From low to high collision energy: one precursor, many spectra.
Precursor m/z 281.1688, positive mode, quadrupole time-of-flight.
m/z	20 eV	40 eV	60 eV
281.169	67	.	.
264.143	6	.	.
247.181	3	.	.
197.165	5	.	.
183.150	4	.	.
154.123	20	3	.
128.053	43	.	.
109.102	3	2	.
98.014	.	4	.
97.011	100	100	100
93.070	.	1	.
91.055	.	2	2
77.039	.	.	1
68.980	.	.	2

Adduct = [M+H]+
Fragments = 154.123 C9H16NO+; 128.053 C6H10NS+; 97.011 C5H5S+
Formula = C15H24N2OS
Smiles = CN(Cc1cccs1)C(=O)C1CCCCCCC1N
